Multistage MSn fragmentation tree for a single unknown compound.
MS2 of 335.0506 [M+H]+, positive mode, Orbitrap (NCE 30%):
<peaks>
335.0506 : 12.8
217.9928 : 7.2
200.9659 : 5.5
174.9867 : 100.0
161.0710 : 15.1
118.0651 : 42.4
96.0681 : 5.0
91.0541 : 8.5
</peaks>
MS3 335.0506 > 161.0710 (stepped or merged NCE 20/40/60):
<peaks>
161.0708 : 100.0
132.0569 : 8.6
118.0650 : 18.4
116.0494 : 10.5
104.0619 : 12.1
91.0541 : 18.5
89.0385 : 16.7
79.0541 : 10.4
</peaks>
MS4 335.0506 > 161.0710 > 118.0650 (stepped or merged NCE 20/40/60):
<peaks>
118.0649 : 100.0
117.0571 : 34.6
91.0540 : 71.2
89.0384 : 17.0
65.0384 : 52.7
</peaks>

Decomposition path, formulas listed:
C14H16BrN4O+ -(C5H7BrN2)-> C9H9N2O+ -(CHNO)-> C8H8N+
FORMULA: C14H15BrN4O
SMILES: Cc1ccccc1C=NNC(=O)c1c(Br)c(C)nn1C
